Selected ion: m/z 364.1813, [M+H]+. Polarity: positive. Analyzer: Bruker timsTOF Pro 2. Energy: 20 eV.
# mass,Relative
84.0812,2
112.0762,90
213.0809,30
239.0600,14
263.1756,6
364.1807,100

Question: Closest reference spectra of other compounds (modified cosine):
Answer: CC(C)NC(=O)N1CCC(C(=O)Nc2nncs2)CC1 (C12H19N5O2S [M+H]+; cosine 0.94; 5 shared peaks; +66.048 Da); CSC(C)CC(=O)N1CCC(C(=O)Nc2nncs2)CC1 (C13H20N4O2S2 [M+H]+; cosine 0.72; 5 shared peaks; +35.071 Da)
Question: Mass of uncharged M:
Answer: 363.1729
Question: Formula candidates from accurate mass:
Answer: C16H30ClN3O2S (-1.9 ppm), C17H25N5O2S (+3.1 ppm), C14H29ClF3N3S (+4.8 ppm), C14H21N9O3 (-7.5 ppm); 54 CHNOPSFCl formulas within 10 ppm
Question: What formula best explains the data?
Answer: C17H25N5O2S
Question: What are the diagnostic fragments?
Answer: 84.0812 = tetrahydropyridinium (piperidine type)
Question: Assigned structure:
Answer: O=C(Nc1nncs1)C1CCN(C(=O)NCC2CC3CCC2C3)CC1
